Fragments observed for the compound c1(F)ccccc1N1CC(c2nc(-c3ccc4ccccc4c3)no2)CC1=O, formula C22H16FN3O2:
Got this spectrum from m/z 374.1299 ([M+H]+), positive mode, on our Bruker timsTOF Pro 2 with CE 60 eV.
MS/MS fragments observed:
- 77.0388,31 [C6H5+]
- 95.0293,25 [C6H4F+]
- 102.0344,7 [C7H4N+]
- 103.0545,9
- 109.0449,9 [C7H6F+]
- 110.0420,6 [C6H5FN+]
- 122.0405,100 [C7H5FN+]
- 124.0561,98 [C7H7FN+]
- 127.0545,33 [C10H7+]
- 130.0657,14 [C9H8N+]
- 135.0483,23 [C8H6FN+]
- 148.0553,5 [C9H7FN+]
- 150.0360,5 [C8H5FNO+]
- 150.0715,22 [C9H9FN+]
- 169.0766,6
- 178.0670,14 [C10H9FNO+]
Ion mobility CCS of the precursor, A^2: 193.1
